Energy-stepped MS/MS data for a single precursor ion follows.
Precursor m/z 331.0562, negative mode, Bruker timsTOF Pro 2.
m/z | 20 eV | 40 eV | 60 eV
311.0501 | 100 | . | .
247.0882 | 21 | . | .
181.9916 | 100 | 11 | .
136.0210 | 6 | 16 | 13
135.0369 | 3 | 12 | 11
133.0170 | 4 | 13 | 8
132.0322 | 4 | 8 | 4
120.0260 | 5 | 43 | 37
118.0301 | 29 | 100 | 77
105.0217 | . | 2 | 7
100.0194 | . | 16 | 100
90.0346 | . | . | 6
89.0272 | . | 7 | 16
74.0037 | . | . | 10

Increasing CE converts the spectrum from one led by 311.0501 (C16H11N2O3S-) to one led by 100.0194 (C7H2N-).
ADDUCT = [M-H]-
FRAGMENTS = 311.0501 C16H11N2O3S-, 120.0260 C7H3FN-, 100.0194 C7H2N-
FORMULA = C16H13FN2O3S
SMILES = C(#N)c1ccc(S(=O)(=O)NC2c3ccccc3CC2O)c(F)c1
NAME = 4-cyano-2-fluoro-N-(2-hydroxy-2,3-dihydro-1H-inden-1-yl)benzene-1-sulfonamide
